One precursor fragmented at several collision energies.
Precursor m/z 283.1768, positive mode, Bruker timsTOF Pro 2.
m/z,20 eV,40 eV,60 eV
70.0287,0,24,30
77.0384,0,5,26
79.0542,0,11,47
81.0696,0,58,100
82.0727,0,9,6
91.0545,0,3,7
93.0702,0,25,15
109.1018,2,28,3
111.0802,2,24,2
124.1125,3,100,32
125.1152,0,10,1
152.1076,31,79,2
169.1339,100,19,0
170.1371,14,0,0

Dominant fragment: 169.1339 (C9H17N2O+) at low energy, 81.0696 (C6H9+) at high energy.
1. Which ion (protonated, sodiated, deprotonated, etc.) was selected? [M+H]+
2. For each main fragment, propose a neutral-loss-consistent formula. 169.1339 C9H17N2O+, 152.1076 C9H14NO+, 124.1125 C8H14N+, 111.0802 C7H11O+, 109.1018 C8H13+, 93.0702 C7H9+, 81.0696 C6H9+, 79.0542 C6H7+
3. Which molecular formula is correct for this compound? C13H22N4O3
4. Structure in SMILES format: COCc1noc(C(C)NC2CCCCC2C(N)=O)n1
